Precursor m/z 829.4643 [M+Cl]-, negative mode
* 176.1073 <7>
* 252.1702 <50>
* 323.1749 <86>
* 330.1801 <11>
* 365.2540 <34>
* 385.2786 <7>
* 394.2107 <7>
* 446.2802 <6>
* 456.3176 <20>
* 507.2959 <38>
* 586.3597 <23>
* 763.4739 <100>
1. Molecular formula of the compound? C43H66N6O8
2. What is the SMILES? CCN(CC)CCCCC(NC(=O)C(CC(C)C)NC(=O)C(C)NC(=O)C(Cc1ccccc1)NC(=O)c1ccc(C(C)(C)C)cc1)C(=O)NC(CO)C(=O)OC
3. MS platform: Orbitrap ID-X
4. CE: NCE 30%
